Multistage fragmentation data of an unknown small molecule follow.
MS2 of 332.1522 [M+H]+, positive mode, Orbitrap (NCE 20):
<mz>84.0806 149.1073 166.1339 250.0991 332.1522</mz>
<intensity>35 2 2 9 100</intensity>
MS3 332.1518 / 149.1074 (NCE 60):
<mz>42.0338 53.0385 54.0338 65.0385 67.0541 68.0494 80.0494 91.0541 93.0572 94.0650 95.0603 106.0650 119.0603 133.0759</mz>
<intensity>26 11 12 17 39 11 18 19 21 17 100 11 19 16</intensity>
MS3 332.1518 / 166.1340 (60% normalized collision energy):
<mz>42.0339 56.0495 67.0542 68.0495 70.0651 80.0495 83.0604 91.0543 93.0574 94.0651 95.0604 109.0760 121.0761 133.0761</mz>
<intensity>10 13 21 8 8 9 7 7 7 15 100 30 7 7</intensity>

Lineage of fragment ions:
C18H23ClN3O+, minus C9H10ClNO gives C9H13N2+
C18H23ClN3O+, minus C9H7ClO gives C9H16N3+
{"formula": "C18H22ClN3O", "smiles": "Cn1nccc1C1CCCCN1C(=O)CCc1cccc(Cl)c1"}
